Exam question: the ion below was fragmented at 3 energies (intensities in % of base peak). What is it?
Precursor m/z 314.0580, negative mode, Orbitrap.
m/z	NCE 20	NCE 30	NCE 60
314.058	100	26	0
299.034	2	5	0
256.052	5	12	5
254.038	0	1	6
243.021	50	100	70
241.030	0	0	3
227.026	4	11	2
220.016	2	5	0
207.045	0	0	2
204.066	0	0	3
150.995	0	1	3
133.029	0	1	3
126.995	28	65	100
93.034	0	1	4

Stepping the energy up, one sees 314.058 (C17H13ClNO3-) lose its lead to 126.995 (C6H4ClO-).
PRECURSOR_TYPE:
[M-H]-
Fragment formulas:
256.052 C15H11ClNO-, 243.021 C14H8ClO2-, 227.026 C14H8ClO-, 126.995 C6H4ClO-
Based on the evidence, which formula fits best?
C17H14ClNO3
Give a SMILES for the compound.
CN1CC(O)=C(c2ccccc2Oc2ccc(Cl)cc2)C1=O
